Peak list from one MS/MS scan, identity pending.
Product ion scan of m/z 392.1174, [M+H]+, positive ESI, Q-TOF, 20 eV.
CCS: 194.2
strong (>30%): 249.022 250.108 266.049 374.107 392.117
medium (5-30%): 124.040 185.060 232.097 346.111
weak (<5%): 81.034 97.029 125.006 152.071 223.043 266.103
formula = C19H21NO6S
smiles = O=C(NC1CCC(C(=O)O)CC1)c1occc1CS(=O)(=O)c1ccccc1
